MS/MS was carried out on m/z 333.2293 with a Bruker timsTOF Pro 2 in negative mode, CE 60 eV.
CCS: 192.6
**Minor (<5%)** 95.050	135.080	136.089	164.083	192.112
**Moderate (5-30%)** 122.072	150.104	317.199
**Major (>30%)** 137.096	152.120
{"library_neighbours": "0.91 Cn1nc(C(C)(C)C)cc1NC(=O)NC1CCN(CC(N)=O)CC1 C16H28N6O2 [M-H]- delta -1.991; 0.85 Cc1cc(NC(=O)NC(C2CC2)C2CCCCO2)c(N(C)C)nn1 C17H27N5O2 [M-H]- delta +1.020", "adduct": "[M-H]-", "formula": "C18H30N4O2", "fragments": "152.120 C8H14N3-; 150.104 C8H12N3-; 137.096 C9H13O-", "smiles": "Cn1nc(C(C)(C)C)cc1NC(=O)CN1CCOC2CCCCC21"}
